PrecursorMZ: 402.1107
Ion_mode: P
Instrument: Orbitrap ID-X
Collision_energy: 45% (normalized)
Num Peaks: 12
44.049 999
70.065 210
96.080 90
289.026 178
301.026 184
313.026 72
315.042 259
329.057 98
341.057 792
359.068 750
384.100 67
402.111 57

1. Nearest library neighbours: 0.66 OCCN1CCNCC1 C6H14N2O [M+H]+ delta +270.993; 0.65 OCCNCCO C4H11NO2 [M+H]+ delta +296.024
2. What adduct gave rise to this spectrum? [M+H]+
3. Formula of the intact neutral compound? C21H20ClNO5
4. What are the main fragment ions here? 359.068 C19H16ClO5+; 341.057 C19H14ClO4+; 44.049 C2H6N+
5. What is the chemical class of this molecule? Flavones
6. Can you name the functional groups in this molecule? phenol, alcohol, tertiary amine, benzene ring, pyrrolidine, aryl chloride
7. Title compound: riviciclib
8. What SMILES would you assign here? CN1CCC(c2c(O)cc(O)c3c(=O)cc(-c4ccccc4Cl)oc23)C1CO
